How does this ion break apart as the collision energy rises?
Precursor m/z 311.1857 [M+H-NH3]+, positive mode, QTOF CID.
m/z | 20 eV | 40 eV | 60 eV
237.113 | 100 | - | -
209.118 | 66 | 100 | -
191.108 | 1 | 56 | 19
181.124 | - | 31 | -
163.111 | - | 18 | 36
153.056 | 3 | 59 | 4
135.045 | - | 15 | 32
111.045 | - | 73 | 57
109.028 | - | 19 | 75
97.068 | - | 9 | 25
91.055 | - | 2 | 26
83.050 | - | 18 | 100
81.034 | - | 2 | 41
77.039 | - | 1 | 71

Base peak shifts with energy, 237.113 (C14H13N4+) first, then 83.050 (C5H7O+) at the top of the ramp.
Question: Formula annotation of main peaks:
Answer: 237.113 C14H13N4+, 91.055 C7H7+, 83.050 C5H7O+, 81.034 C5H5O+, 77.039 C6H5+
Question: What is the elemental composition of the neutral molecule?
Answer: C18H25N5O
Question: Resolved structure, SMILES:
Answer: CC(C)(C)n1nnnc1CN1CCOC2(CCc3ccccc32)C1
